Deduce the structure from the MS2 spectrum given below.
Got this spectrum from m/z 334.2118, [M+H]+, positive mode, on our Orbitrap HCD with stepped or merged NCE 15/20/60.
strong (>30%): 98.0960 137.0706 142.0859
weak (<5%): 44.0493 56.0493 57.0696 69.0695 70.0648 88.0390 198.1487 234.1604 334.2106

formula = C18H27N3O3
smiles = CC(C)(C)OC(=O)N1CCC(COc2cc3c(nn2)CCC3)CC1
